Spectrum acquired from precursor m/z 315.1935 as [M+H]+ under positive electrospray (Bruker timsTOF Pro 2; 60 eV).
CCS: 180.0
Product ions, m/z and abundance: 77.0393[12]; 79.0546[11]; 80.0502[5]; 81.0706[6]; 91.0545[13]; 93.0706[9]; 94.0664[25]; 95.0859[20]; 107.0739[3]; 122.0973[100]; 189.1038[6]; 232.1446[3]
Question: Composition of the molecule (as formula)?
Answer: C16H22N6O
Question: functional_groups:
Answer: tertiary amine; pyrrolidine
Question: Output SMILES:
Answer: Cn1nncc1CN1CC2CCCC2(c2nnc(C3CC3)o2)C1
